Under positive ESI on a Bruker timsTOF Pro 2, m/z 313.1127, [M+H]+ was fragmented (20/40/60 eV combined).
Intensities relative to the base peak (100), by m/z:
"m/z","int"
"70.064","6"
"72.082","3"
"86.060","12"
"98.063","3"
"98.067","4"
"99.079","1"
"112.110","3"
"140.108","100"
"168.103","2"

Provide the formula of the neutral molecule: C15H18ClFN2O2
Report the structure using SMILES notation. CC(C)C(C(=O)Nc1ccc(F)cc1Cl)N1CCCC1=O
Proper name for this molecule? N-(2-chloro-4-fluorophenyl)-3-methyl-2-(2-oxopyrrolidin-1-yl)butanamide
